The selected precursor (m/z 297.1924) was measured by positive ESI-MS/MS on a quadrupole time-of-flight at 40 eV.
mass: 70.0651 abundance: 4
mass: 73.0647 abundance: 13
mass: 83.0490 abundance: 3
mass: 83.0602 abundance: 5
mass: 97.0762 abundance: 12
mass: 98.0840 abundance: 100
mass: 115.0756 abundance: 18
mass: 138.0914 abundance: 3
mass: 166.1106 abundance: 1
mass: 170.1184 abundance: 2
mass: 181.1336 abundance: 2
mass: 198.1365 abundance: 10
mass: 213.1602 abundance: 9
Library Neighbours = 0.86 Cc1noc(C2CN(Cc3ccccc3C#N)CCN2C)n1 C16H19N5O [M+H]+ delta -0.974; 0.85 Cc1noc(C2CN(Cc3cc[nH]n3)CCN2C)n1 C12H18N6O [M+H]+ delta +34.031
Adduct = [M+H]+
Formula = C14H24N4O3
Groups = ester, methoxy, tertiary amine, piperazine
Smiles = COC(=O)CC(C)CN1CCN(C)C(c2nc(C)no2)C1
